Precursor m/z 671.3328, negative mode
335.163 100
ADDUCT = [2M-H]-
FORMULA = C18H20N6O
PRECURSOR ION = C36H39N12O2-
FRAGMENTS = 335.163 C18H19N6O-
INSTRUMENT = Bruker timsTOF Pro 2
COLLISION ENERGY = 20 eV
CCS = 245.7
